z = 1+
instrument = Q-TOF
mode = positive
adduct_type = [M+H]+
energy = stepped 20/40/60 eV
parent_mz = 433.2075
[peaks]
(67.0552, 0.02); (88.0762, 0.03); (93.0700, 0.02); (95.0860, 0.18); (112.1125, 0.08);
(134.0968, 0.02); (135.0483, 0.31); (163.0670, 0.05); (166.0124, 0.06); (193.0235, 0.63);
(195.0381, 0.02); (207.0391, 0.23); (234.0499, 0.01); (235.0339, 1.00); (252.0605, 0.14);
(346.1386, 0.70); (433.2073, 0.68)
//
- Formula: C22H29FN4O2S
- Structure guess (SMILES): O=C(CSc1ncc(-c2ccc(F)cc2)[nH]1)NCC1(N2CCOCC2)CCCCC1
